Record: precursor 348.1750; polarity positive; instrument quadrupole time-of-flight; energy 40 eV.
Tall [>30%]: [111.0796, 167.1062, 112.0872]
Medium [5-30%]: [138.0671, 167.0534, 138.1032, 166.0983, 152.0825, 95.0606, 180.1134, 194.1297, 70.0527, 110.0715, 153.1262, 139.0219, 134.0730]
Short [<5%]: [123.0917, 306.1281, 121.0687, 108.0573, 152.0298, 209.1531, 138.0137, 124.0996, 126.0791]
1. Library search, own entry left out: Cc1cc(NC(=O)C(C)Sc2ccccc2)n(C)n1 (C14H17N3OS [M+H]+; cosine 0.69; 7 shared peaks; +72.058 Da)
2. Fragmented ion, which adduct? [M+H]+
3. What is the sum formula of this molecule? C18H25N3O2S
4. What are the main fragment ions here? 167.0534 C9H11OS+; 138.0671 C6H8N3O+; 112.0872 C5H10N3+
5. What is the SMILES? COc1ccc(SC(C)C(=O)Nc2c(C)nn(C(C)C)c2C)cc1
